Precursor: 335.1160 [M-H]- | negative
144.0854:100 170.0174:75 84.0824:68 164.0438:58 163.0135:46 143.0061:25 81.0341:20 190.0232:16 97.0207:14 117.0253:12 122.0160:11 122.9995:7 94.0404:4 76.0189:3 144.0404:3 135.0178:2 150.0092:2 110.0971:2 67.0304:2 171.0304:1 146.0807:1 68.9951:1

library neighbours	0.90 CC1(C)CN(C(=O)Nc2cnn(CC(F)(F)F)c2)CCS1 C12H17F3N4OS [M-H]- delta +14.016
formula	C13H19F3N4OS
smiles	C1C(C(C)C)SCCN1C(=O)Nc1cnn(CC(F)(F)F)c1
instrument	Bruker timsTOF Pro 2
collision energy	40 eV
ccs	177.9
